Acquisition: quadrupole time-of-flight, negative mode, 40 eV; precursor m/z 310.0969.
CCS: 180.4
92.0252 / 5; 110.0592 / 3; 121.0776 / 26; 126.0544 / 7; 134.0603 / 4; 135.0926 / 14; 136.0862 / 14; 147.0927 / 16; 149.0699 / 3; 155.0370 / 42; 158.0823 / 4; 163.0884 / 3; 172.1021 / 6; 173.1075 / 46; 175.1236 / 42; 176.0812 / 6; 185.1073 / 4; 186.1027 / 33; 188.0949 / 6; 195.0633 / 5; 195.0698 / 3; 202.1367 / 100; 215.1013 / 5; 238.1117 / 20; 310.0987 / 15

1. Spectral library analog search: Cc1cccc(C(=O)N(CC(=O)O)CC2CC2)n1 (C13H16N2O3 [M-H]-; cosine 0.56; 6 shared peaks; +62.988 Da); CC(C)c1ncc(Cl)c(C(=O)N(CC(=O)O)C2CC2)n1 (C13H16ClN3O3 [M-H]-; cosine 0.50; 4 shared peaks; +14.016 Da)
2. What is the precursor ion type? [M-H]-
3. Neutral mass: 311.1037
4. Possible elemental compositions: C14H18ClN3O3 (+1.6 ppm), C12H17N5O3S (-3.3 ppm), C12H23ClNO4P (-3.7 ppm), C12H15ClFN7 (-6.3 ppm), C15H21NO2S2 (+9.0 ppm); 39 CHNOPSFCl formulas within 10 ppm
5. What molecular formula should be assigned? C14H18ClN3O3
6. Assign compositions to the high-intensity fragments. 238.1117 C12H17ClN3-, 202.1367 C12H16N3-, 158.0823 C7H12NO3-, 134.0603 C8H8NO-, 121.0776 C7H9N2-
7. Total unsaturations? 7
8. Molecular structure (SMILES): CC(C)c1ncc(Cl)c(C(=O)N2CCC(C(=O)O)CC2)n1
9. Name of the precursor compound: 1-[5-chloro-2-(propan-2-yl)pyrimidine-4-carbonyl]piperidine-4-carboxylic acid
